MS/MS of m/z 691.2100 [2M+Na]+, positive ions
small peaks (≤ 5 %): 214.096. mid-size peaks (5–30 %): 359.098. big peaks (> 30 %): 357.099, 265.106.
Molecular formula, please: C15H18N4O3S. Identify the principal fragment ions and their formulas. 357.099 C15H18N4NaO3S+, 265.106 C13H14N4NaO+. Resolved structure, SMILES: O=C(NCCN1CCCS1(=O)=O)c1ccn(-c2ccccc2)n1. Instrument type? Bruker timsTOF Pro 2. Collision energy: 60 eV. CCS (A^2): 261.0.
